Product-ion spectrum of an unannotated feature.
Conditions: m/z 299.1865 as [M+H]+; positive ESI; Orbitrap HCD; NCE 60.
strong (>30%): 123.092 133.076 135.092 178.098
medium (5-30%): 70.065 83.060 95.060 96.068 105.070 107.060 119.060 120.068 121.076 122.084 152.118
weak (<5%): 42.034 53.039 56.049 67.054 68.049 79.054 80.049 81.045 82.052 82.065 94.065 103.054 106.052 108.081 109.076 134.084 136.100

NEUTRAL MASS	298.1794
FRAGMENTS	135.092 C8H11N2+, 133.076 C8H9N2+, 123.092 C7H11N2+
FORMULA	C17H22N4O
RDBE	9
GROUPS	urea, benzene ring, pyrrolidine, imidazole
SMILES	Cn1ccnc1C1CCN(C(=O)NCCc2ccccc2)C1
